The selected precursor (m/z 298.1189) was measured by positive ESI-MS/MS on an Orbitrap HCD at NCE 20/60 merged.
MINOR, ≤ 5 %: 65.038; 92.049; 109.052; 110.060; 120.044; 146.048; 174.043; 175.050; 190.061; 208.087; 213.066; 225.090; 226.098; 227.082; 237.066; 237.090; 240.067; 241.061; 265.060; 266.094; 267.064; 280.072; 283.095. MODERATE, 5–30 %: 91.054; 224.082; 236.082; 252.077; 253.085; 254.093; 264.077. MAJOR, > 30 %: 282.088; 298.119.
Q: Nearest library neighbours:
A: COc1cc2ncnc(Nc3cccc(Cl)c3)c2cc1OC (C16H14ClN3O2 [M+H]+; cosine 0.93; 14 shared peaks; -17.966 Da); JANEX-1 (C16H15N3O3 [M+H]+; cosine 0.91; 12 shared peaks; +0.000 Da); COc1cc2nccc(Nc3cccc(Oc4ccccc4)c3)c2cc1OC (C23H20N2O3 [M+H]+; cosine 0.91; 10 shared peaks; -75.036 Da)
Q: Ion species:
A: [M+H]+
Q: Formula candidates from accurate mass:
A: C16H15N3O3 (+0.9 ppm), C9H15N9OS (-1.4 ppm), C10H21Cl2N5O (-2.3 ppm), C13H16FN3O4 (-2.9 ppm), C8H19N5O5S (+3.1 ppm); 16 CHNOPSFCl formulas within 5 ppm
Q: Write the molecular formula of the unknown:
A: C16H15N3O3
Q: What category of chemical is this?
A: Diazanaphthalenes / Benzodiazines
Q: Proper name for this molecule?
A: whi-p180
Q: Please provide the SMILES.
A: COc1cc2ncnc(Nc3cccc(O)c3)c2cc1OC
